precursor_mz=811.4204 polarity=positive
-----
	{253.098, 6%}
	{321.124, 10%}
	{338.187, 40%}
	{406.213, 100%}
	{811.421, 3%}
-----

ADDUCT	[2M+H]+
FORMULA	C24H27N3O3
SMILES	O=C(NCc1cccc(C(=O)N2CCCCC2)c1)c1cccc(NC(=O)C2CC2)c1
INSTRUMENT	Bruker timsTOF Pro 2
COLLISION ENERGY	20/40/60 eV combined
CCS	277.3
